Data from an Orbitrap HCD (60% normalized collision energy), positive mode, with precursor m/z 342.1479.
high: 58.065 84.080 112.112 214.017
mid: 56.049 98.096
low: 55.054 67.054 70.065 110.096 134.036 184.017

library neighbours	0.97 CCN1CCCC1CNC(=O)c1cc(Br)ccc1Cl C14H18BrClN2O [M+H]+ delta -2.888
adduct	[M+H]+
candidate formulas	C15H23N3O4S (-0.9 ppm), C16H16FN7O (+1.7 ppm), C8H20F5N7S (-4.3 ppm); 27 CHNOPSFCl formulas within 5 ppm
formula	C15H23N3O4S
diagnostic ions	70.065 = pyrrolinium (proline/pyrrolidine immonium)
name	Levosulpiride
smiles	CCN1CCCC1CNC(=O)c1cc(S(N)(=O)=O)ccc1OC
